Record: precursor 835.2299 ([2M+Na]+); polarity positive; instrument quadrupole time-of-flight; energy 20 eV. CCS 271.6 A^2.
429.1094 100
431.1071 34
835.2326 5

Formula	C22H19ClN4O2
